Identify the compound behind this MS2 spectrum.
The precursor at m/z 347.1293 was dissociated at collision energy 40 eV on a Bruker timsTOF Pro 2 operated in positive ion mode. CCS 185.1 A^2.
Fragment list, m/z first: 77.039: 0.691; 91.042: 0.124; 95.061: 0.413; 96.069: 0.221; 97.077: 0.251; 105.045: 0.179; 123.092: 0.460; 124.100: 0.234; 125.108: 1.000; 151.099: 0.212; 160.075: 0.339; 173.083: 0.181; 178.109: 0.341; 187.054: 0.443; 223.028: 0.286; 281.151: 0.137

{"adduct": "[M+H]+", "neutral_mass": "346.1212", "precursor_ion": "C15H19N6O2S+", "formula": "C15H18N6O2S", "rdbe": "10", "smiles": "c1(C)nn(CC)c(C)c1S(=O)(=O)Nc1ncn(-c2ccccc2)n1"}
